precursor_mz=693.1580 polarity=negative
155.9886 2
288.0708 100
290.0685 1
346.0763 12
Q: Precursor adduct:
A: [2M-H]-
Q: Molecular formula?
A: C17H17NO5S
Q: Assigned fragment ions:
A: 346.0763 C17H16NO5S-, 288.0708 C15H14NO3S-
Q: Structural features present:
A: carboxylic acid; aniline nitrogen; sulfonamide; benzene ring
Q: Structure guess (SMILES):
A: Cc1cccc2c1CCN2S(=O)(=O)c1ccc(OCC(=O)O)cc1
Q: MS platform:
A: Bruker timsTOF Pro 2
Q: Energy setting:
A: 40 eV
Q: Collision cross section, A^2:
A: 238.8
